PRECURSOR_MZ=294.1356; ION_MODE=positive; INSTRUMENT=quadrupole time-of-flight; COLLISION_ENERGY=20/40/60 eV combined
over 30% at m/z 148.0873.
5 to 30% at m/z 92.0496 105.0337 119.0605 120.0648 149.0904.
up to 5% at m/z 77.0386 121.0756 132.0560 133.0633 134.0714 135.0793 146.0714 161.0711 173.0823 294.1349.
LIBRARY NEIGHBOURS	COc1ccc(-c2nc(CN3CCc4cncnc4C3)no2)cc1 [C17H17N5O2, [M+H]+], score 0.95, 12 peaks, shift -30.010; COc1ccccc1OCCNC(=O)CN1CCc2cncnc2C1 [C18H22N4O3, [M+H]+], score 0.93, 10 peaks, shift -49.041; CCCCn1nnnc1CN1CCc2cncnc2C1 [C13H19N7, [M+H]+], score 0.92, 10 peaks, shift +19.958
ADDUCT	[M+H]+
FORMULA	C16H15N5O
FRAGMENTS	148.0873 C8H10N3+, 119.0605 C7H7N2+, 92.0496 C6H6N+
SMILES	c1ccc(-c2nc(CN3CCc4cncnc4C3)no2)cc1
